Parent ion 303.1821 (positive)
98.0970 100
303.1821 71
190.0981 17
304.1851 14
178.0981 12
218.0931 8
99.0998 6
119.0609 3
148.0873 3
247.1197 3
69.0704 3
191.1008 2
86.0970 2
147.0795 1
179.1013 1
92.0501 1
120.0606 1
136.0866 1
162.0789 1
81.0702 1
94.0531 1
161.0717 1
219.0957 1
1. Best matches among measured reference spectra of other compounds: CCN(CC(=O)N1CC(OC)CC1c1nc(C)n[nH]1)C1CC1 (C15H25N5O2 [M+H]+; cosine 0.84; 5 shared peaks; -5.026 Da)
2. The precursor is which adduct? [M+H]+
3. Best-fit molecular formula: C16H22N4O2
4. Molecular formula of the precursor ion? C16H23N4O2+
5. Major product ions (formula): 247.1197 C12H15N4O2+; 218.0931 C11H12N3O2+; 190.0981 C10H12N3O+; 178.0981 C9H12N3O+; 148.0873 C8H10N3+; 119.0609 C7H7N2+; 98.0970 C6H12N+
6. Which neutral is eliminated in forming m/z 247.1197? C4H8
7. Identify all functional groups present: amide; tertiary amine; furan; pyrazole
8. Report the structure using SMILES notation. Cc1ccc(-c2n[nH]c(NC(=O)CN3CC(C)(C)C3)c2C)o1
9. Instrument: Bruker timsTOF Pro 2
10. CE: stepped 20/40/60 eV
11. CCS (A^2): 180.3
